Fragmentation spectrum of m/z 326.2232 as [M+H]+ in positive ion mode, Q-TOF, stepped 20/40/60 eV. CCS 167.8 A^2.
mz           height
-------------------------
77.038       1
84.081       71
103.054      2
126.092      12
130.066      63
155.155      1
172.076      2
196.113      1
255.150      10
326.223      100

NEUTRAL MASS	325.2154
FORMULA	C20H27N3O
PRECURSOR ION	C20H28N3O+
FRAGMENTS	255.150 C16H19N2O+, 130.066 C9H8N+, 126.092 C7H12NO+, 84.081 C5H10N+
NEUTRAL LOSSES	C4H9N (pyrrolidine) to 255.150
SMILES	O=C(CCc1c[nH]c2ccccc12)N1CCCC(N2CCCC2)C1
